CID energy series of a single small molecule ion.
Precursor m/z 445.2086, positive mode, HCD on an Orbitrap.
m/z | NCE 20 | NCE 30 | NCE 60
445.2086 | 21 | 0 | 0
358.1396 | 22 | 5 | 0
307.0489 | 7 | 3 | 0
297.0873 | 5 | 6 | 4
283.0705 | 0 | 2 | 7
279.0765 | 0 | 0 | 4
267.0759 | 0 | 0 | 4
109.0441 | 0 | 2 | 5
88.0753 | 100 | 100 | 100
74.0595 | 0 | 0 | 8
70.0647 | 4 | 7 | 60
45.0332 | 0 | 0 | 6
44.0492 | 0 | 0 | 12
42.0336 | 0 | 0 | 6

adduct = [M+H]+
fragments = 358.1396 C18H20N3O5+; 88.0753 C4H10NO+; 70.0647 C4H8N+; 44.0492 C2H6N+
formula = C22H28N4O6
smiles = c12c(NCCNCCO)ccc(NCCNCCO)c1C(=O)c1c(O)ccc(O)c1C2=O
name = mitoxantrone
